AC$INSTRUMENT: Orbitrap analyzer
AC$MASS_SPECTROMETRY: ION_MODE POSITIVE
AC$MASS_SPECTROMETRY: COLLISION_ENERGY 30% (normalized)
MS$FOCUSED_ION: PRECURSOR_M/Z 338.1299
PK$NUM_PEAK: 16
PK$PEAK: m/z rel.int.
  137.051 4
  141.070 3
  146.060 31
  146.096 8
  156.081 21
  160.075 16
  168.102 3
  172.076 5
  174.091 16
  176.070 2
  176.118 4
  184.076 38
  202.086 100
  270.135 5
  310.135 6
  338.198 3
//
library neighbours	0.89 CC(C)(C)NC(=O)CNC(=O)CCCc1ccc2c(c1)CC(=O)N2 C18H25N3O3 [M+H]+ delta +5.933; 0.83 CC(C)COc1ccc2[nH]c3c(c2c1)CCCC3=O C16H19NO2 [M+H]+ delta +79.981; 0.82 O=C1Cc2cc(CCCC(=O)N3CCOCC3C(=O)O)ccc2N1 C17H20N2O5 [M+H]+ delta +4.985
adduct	[M+H]+
neutral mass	337.1227
candidate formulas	C19H16FN3O2 (-0.1 ppm), C11H17F6N3O2 (+0.4 ppm), C13H22Cl2FN5 (-3.0 ppm), C22H15N3O (+3.3 ppm), C14H25ClNO4P (+4.9 ppm); 31 CHNOPSFCl formulas within 5 ppm
formula	C19H16FN3O2
fragments	184.076 C12H10NO+, 174.091 C11H12NO+, 160.075 C10H10NO+, 156.081 C11H10N+, 146.060 C9H8NO+
rdbe	13
smiles	O=C1Cc2cc(CCCc3nc(-c4ccc(F)cc4)no3)ccc2N1
